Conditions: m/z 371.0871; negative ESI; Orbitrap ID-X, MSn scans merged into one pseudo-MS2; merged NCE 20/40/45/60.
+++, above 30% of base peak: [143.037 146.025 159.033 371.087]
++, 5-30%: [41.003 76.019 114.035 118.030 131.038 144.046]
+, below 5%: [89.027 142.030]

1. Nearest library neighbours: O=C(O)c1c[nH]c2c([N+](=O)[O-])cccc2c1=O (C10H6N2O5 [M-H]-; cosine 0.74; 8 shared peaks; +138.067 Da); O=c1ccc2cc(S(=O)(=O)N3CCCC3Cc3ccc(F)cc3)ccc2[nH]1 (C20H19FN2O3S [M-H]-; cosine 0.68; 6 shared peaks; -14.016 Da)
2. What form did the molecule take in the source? [M-H]-
3. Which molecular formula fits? C19H17FN2O3S
4. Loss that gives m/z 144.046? C10H10FNO2S
5. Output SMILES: Cc1cc(F)cc2c1CN(S(=O)(=O)c1ccc3[nH]c(=O)ccc3c1)CC2
6. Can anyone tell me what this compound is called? 6-[(6-fluoro-8-methyl-1,2,3,4-tetrahydroisoquinolin-2-yl)sulfonyl]-1,2-dihydroquinolin-2-one
